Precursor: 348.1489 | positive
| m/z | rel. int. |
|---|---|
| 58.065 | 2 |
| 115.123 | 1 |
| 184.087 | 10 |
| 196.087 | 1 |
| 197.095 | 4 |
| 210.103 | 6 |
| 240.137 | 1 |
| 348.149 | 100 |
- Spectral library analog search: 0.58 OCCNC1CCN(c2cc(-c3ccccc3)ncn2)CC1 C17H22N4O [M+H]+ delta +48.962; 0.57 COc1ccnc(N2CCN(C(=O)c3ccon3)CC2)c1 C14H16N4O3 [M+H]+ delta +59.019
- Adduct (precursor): [M+H]+
- Monoisotopic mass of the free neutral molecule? 347.1416
- What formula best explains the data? C16H21N5O2S
- Give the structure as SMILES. C1C(N(C)S(=O)(=O)N(C)C)CN1c1ccc(-c2ccccc2)nn1
- Which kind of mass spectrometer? Orbitrap ID-X
- Energy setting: 20% (normalized)
